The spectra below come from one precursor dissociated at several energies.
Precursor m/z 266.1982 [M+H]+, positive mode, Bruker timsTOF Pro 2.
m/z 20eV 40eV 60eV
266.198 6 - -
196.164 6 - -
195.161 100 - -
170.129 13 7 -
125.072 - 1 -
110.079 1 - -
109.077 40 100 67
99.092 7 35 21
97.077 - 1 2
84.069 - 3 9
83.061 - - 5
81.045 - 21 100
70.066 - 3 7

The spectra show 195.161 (C10H19N4+) as the strongest signal at low energy, with 81.045 (C4H5N2+) taking its place at high energy.
Identify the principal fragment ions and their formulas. 195.161 C10H19N4+; 170.129 C8H16N3O+; 109.077 C6H9N2+; 99.092 C5H11N2+; 81.045 C4H5N2+
So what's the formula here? C13H23N5O
Assigned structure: CCNC(=O)N1CCN(Cc2nccn2CC)CC1
